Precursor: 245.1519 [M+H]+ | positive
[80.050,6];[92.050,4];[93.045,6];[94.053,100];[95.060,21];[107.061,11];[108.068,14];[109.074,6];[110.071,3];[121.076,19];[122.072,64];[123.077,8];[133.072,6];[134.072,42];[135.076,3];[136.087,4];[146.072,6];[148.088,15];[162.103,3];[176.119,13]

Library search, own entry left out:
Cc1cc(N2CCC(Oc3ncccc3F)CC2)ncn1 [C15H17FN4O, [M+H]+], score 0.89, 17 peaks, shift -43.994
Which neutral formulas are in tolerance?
C9H17FN6O (-0.7 ppm), C11H20F4O (-1.7 ppm), C14H19F3 (+3.0 ppm), C12H16N6 (+4.0 ppm), C6H18F2N6O2 (-5.4 ppm); 9 CHNOPSFCl formulas within 10 ppm
Anyone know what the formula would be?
C12H16N6
Main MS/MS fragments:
176.119 C10H14N3+; 148.088 C8H10N3+; 134.072 C7H8N3+; 122.072 C6H8N3+; 121.076 C7H9N2+; 108.068 C6H8N2+; 107.061 C6H7N2+; 94.053 C5H6N2+
Inferred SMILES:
Cc1cc(N2CCC(n3ccnn3)CC2)ncn1
Which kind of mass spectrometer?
Bruker timsTOF Pro 2
CE:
60 eV
Collision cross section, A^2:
152.3
